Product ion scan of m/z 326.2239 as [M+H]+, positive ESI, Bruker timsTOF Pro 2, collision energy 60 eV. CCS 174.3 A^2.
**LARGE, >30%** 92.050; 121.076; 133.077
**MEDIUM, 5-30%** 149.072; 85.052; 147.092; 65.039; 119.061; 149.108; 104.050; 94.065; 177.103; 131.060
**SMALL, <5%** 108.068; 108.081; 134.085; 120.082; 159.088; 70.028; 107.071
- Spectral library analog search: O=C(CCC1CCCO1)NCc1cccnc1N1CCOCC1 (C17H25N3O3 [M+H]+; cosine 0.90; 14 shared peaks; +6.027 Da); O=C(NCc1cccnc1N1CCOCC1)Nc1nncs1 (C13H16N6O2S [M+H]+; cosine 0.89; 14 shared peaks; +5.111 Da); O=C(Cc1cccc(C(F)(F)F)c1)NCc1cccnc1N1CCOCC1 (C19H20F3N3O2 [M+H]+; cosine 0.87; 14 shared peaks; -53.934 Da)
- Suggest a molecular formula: C20H27N3O
- Can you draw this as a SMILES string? Cc1ccccc1CC(C)NCc1cccnc1N1CCOCC1
